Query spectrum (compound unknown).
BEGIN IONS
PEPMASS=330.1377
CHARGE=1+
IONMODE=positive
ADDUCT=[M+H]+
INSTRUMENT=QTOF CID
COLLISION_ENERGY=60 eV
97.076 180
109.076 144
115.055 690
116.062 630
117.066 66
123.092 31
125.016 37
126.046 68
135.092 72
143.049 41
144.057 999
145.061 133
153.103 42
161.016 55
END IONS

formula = C18H20ClN3O
smiles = Cc1cc(C)n(C2CN(C(=O)C3CC3c3ccc(Cl)cc3)C2)n1
